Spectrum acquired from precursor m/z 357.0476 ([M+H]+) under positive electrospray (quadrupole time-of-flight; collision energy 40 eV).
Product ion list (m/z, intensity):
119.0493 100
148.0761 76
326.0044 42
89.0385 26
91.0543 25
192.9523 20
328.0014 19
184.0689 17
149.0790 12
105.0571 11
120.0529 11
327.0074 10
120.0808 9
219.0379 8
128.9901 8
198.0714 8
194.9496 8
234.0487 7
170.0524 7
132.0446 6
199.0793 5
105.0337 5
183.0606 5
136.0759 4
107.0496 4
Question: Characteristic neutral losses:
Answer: CH5N (methylamine) to 326.0044
Question: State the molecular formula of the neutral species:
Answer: C15H14ClFN2O3S
Question: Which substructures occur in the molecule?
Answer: amide, sulfonamide, benzene ring, aryl fluoride, aryl chloride
Question: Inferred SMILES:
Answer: CNC(=O)c1cccc(CNS(=O)(=O)c2cccc(Cl)c2F)c1
